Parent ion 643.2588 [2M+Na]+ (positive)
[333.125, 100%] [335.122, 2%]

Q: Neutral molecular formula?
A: C15H22N2O3S
Q: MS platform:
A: Bruker timsTOF Pro 2
Q: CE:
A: 20 eV
Q: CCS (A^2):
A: 243.5
